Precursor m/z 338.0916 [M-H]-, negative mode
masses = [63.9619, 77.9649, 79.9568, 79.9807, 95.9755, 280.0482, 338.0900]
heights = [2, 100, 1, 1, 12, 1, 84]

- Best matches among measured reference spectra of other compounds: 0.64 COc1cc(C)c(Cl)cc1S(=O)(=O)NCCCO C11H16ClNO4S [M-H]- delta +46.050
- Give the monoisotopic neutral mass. 339.0988
- Formulas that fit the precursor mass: C12H21NO8S (+0.3 ppm), C14H18FN5S2 (+0.3 ppm), C11H19F2N5OS2 (-3.0 ppm), C13H22FNO4S2 (+4.3 ppm), C16H19ClFN3S (+4.9 ppm); 36 CHNOPSFCl formulas within 5 ppm
- Molecular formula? C12H21NO8S
- formula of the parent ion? C12H20NO8S-
- Determine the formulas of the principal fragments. 95.9755 H2NO3S-; 77.9649 NO2S-
- Functional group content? sulfonamide
- Known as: topiramate
- Structural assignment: CC1(C)OC2COC3(COS(N)(=O)=O)OC(C)(C)OC3C2O1
- Which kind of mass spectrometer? Orbitrap ID-X
- Which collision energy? NCE 20/45/60 merged
